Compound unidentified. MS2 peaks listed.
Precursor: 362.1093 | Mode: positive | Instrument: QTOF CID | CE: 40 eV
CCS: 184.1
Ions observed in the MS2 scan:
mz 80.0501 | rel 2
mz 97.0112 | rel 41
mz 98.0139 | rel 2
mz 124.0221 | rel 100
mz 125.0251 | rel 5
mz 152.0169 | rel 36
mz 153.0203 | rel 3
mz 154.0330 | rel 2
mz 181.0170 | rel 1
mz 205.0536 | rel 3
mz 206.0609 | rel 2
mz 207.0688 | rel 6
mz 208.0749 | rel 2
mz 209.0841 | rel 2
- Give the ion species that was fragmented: [M+H]+
- What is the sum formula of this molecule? C18H20ClN3OS
- Can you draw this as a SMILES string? O=C(Nc1cc(Cl)ccc1N1CCCCC1)c1scnc1C1CC1
- Compound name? N-[5-chloro-2-(piperidin-1-yl)phenyl]-4-cyclopropyl-1,3-thiazole-5-carboxamide
